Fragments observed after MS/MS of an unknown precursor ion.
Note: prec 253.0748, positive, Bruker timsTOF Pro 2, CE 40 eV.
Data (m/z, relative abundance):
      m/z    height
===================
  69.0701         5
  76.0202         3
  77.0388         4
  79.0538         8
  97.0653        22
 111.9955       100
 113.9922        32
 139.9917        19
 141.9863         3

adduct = [M+H-H2O]+
formula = C12H15ClN2O3
smiles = O=C(NCC1(O)CCOCC1)c1ccc(Cl)cn1
name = 5-chloro-N-[(4-hydroxyoxan-4-yl)methyl]pyridine-2-carboxamide
